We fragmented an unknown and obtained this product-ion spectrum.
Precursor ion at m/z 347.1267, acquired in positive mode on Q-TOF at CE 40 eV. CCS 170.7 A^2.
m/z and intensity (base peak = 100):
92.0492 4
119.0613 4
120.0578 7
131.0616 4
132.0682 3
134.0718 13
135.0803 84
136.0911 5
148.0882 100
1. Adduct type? [M+H]+
2. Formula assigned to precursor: C17H20ClN4O2+
3. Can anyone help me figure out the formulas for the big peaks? 134.0718 C7H8N3+, 132.0682 C8H8N2+, 92.0492 C6H6N+
4. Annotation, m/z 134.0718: C7H8N3+
5. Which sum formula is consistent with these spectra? C17H19ClN4O2
6. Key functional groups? amide, tertiary amine, benzene ring, pyrimidine, aryl chloride
7. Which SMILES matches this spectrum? c12cncnc1CN(CC(=O)NCCOc1cccc(Cl)c1)CC2
